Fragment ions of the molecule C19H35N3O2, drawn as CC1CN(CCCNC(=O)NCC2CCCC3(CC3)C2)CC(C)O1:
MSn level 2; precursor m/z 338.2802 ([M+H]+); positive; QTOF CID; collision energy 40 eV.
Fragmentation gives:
tall [30-100%]: 199.1446 / 223.1808
medium [5-30%]: 101.0713 / 81.0699 / 156.1387 / 128.1074 / 123.1173 / 141.1027
short [0-5%]: 181.1335 / 173.1655 / 130.1232 / 166.1226
Ion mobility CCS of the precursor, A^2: 190.7
